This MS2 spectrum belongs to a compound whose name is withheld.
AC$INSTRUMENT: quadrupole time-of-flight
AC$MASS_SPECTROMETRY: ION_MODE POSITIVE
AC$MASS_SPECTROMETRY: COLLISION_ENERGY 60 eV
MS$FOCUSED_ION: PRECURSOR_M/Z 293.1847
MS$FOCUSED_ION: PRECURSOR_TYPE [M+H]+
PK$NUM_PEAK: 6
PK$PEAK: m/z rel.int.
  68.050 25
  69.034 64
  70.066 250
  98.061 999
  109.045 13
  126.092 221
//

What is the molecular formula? C14H23F3N2O. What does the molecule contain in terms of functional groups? lactam; secondary amine; trifluoromethyl. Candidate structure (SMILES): O=C1CCCN1CCCNC1CCCC(C(F)(F)F)C1. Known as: 1-(3-{[3-(trifluoromethyl)cyclohexyl]amino}propyl)pyrrolidin-2-one.
